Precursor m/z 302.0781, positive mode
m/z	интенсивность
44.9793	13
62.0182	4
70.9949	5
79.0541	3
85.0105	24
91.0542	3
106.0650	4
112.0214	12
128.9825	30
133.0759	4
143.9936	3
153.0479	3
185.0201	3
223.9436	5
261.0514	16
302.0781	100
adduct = [M+H]+
candidate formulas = C15H15N3S2 (+0.3 ppm), C15H7N7O (-1.3 ppm), C12H16NO6P (-2.3 ppm); 21 CHNOPSFCl formulas within 5 ppm
formula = C15H15N3S2
fragments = 112.0214 C5H6NS+, 106.0650 C7H8N+, 79.0541 C6H7+
groups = aniline nitrogen; benzene ring; thiazole
smiles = c1(-c2sc(C)nc2C)csc(Nc2ccc(C)cc2)n1
name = (2',4'-Dimethyl-[4,5']bithiazolyl-2-yl)-p-tolyl-amine
instrument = Orbitrap ID-X, MSn scans merged into one pseudo-MS2
collision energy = stepped or merged NCE 20/40/45/60
